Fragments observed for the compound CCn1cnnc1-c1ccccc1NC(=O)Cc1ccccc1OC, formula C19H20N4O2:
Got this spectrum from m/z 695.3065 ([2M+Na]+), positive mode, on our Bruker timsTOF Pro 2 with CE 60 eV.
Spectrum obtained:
**above 30% of base peak** 359.148
**5-30%** 211.095 237.078
**below 5%** 154.100 196.050 214.133 238.076
CCS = 256.6
